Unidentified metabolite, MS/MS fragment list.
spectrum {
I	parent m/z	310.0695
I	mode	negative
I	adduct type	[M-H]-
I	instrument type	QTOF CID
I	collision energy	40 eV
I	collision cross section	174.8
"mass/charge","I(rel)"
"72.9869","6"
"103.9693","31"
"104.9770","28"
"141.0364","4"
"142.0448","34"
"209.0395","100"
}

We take [M-H]-, so the intact neutral weighs 310.0695 + 1.0073 = 311.0768 Da.
Of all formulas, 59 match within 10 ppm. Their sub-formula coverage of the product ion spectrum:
C13H17N3O2S2 +1.8 ppm, 100%
C10H13ClF3N5O +2.3 ppm, 100%
C10H16ClF2N5S -4.9 ppm, 100%
Tie-break: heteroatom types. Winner C13H17N3O2S2 (+1.8 ppm, RDBE 7); runner-up C10H13ClF3N5O needs more element kinds.
Product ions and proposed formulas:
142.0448 C5H8N3S-, loss of C8H8O2S
141.0364 C7H9OS-, loss of C6H7N3OS
Annotated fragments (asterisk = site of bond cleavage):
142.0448 *Nc1nnc(C(C)C)s1
The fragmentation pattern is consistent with CC(C)c1nnc(NS(=O)(=O)CCc2ccccc2)s1, formula C13H17N3O2S2.
